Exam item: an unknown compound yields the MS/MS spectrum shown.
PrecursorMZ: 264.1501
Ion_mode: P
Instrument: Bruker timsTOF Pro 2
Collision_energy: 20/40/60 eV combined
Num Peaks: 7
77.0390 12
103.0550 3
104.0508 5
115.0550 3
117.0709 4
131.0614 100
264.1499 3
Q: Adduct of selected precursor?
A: [M+H]+
Q: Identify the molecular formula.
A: C17H17N3
Q: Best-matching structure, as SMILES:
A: c1ccc2c(c1)CC2CNCc1cccc2cn[nH]c12
